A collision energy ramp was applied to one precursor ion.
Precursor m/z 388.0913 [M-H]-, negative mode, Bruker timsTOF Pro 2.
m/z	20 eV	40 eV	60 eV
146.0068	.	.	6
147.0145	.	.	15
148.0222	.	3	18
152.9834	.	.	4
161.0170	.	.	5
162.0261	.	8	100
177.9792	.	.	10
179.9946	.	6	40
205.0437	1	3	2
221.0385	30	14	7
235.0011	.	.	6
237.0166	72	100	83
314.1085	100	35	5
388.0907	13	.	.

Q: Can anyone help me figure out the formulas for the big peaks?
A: 237.0166 C10H9N2OS2-, 162.0261 C8H6N2S-
Q: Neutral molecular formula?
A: C17H19N5O2S2
Q: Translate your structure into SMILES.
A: O=C(CSc1nc2sc3c(c2c(=O)n1C)CCC3)Nc1cc(C)nn1C
